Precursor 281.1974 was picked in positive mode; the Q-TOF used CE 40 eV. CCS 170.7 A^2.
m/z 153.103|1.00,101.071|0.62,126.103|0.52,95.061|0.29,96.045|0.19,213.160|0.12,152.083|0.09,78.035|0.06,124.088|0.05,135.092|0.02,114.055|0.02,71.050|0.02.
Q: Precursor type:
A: [M+H]+
Q: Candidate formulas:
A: C14H24N4O2 (+0.7 ppm), C11H25FN4O3 (-3.4 ppm), C12H29N2O3P (-5.2 ppm), C13H28O6 (+5.5 ppm); 7 CHNOPSFCl formulas within 10 ppm
Q: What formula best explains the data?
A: C14H24N4O2
Q: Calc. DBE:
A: 5
Q: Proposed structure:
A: CC(C)OC1CC(NC(=O)N(C)CCn2cccn2)C1
